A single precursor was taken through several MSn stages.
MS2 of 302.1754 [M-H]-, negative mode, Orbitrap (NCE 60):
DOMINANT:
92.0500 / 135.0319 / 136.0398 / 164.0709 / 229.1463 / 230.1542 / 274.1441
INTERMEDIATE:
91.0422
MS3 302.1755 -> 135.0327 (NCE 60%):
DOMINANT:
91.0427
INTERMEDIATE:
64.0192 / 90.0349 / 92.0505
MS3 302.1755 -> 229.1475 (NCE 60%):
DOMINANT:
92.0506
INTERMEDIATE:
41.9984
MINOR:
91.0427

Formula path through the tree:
C18H24NO3- -(C11H19O)-> C7H5NO2-
C18H24NO3- -(C3H5O2)-> C15H19NO-
Q: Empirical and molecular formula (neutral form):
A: C18H25NO3
Q: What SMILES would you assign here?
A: CCOC(=O)c1ccc(NC(=O)CCC2CCCCC2)cc1
